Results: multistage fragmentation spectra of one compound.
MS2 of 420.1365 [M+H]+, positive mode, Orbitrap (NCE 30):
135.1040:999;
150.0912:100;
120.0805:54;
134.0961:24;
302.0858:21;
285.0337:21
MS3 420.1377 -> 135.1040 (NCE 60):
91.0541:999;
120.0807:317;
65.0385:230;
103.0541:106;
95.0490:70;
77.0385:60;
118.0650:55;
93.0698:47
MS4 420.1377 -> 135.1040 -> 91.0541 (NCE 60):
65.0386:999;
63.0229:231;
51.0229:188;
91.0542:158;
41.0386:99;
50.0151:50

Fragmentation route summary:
C23H22N3O3S+ -(C14H9N2O3S)-> C9H13N+ -(C2H6N)-> C7H7+
formula	C23H21N3O3S
name	N-(2-ETHYLPHENYL)-N-METHYL-2-(3-PHENYL-1,2,4-OXADIAZOL-5-YL)BENZENE-1-SULFONAMIDE
smiles	CCc1ccccc1N(C)S(=O)(=O)c1ccccc1-c1nc(-c2ccccc2)no1
